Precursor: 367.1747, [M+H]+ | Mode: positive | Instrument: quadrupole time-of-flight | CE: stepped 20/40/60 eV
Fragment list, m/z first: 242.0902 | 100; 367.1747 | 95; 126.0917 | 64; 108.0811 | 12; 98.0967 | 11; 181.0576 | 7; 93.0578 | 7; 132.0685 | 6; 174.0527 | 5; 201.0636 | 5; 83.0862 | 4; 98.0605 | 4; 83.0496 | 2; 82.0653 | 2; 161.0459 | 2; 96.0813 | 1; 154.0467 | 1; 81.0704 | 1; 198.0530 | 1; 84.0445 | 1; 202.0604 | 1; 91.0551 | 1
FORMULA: C18H21F3N4O
NAME: (2S,4S)-2-methyl-N-{3-methyl-1-[3-(trifluoromethyl)phenyl]-1H-pyrazol-5-yl}piperidine-4-carboxamide
SMILES: c1cc(-n2nc(C)cc2NC(=O)C2CCNC(C)C2)cc(C(F)(F)F)c1
